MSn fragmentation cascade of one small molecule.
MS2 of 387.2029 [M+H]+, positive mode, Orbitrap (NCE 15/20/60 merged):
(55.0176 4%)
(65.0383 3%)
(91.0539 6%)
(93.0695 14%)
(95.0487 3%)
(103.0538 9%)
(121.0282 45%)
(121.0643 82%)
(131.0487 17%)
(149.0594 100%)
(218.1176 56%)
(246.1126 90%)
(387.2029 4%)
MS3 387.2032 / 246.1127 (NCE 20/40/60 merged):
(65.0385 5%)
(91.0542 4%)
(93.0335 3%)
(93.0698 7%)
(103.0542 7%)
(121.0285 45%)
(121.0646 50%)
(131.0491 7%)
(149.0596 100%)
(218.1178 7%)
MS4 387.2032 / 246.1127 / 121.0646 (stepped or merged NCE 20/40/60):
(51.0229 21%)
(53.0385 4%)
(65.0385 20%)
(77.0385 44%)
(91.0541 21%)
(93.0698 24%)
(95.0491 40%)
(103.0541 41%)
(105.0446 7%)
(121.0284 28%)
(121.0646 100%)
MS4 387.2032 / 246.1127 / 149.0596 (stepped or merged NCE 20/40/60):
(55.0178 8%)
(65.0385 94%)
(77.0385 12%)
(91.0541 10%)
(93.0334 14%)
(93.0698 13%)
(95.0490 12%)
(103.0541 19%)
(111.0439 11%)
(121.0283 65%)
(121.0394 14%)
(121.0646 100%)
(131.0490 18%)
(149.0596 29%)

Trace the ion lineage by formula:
C20H27N4O4+, minus C6H11N3O gives C14H16NO3+, minus C6H7NO2 gives C8H9O+
C20H27N4O4+, minus C6H11N3O gives C14H16NO3+, minus C5H7NO gives C9H9O2+
{"formula": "C20H26N4O4", "smiles": "CCOc1ccccc1C(=O)N1CCCC1C(=O)Nc1cnn(CCOC)c1"}
